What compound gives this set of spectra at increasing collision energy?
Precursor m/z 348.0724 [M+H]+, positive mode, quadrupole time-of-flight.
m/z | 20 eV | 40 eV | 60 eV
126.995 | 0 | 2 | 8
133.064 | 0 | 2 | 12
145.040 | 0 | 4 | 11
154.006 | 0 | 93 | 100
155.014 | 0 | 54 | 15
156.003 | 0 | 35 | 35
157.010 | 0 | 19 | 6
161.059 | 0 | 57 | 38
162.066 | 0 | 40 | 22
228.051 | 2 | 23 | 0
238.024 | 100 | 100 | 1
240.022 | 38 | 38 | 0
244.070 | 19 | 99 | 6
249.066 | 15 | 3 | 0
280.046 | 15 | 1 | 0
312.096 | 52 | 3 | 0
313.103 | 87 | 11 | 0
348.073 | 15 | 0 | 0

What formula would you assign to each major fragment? 313.103 C14H14F3N3O2+; 312.096 C14H13F3N3O2+; 280.046 C10H10ClF3N3O+; 238.024 C9H8ClF3NO+
Neutral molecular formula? C14H13ClF3N3O2
Resolved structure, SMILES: n1c(CNc2ccc(Cl)cc2OCC(F)(F)F)noc1C1CC1
